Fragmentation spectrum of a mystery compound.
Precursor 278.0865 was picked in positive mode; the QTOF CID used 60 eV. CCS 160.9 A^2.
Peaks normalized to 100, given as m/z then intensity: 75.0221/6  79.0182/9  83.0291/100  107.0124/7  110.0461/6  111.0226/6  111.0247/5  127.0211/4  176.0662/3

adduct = [M+H]+
formula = C11H16FNO4S
smiles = CCOc1cc(S(=O)(=O)NCC(C)O)ccc1F
